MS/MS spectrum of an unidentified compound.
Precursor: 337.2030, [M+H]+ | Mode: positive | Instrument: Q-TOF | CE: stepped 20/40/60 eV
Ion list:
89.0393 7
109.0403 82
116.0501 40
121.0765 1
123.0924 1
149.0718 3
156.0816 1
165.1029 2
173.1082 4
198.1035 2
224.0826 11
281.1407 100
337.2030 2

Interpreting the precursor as [M+H]+ gives M = 337.2030 - 1.0073, i.e. 336.1957 Da.
Filtering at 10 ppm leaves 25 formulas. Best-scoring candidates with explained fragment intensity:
C12H26ClFN8 +1.3 ppm, 78%
C20H24N4O +2.1 ppm, 100%
C10H22F2N10O +3.3 ppm, 81%
The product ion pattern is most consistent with C20H24N4O (mass error +2.1 ppm, RDBE 11).
Interpretation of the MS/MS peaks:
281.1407 C16H17N4O+, loss of butene (C4H8)
224.0826 C13H10N3O+, loss of C7H15N
116.0501 C8H6N+, loss of C12H19N3O
109.0403 C5H5N2O+, loss of C15H20N2
89.0393 C7H5+, loss of C13H20N4O
These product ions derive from C=CCN(Cc1cccc(C#N)c1)C(=O)c1cc(C)n(C(C)(C)C)n1, molecular formula C20H24N4O.
